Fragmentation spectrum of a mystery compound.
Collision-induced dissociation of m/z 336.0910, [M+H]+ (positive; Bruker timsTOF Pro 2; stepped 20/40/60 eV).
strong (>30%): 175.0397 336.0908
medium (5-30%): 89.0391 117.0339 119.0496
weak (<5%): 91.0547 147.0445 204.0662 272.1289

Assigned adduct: [M+H]+. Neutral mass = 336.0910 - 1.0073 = 335.0837 Da.
Elemental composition C16H17NO5S (+2.9 ppm, RDBE 9), picked from 78 formulas within 10 ppm.
Peak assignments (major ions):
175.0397 C10H7O3+, loss of C6H11NO2S
119.0496 C8H7O+, loss of C8H11NO4S
117.0339 C8H5O+, loss of C8H13NO4S
91.0547 C7H7+, loss of C9H11NO5S
89.0391 C7H5+, loss of C9H13NO5S
Substructures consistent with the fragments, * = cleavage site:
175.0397 *C(=O)c1cc2cccc(OC)c2o1
119.0496 *c1cc2cccc(*)c2o1
117.0339 *c1cc2cccc(*)c2o1
Record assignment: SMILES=COc1cccc2cc(C(=O)N3CC(C4CS(=O)(=O)C4)C3)oc12; formula=C16H17NO5S
